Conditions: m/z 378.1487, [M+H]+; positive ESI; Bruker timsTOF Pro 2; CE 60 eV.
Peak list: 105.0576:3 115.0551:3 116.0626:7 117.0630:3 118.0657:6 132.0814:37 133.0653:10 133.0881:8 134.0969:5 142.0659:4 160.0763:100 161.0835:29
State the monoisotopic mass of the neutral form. 377.1409
Proposed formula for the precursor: C18H24N3O4S+
Dominant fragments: 160.0763 C10H10NO+, 133.0653 C9H9O+, 132.0814 C9H10N+, 118.0657 C8H8N+, 116.0626 C9H8+
What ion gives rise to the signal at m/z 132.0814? C9H10N+
From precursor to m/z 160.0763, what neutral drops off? C8H14N2O3S
What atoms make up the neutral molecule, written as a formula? C18H23N3O4S
Unsaturation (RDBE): 9
Contained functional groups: carboxylic acid; aniline nitrogen; sulfonamide; benzene ring; pyrazole
What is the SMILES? CN(c1cccc(CCC(=O)O)c1)S(=O)(=O)c1cnn(C2CCCC2)c1
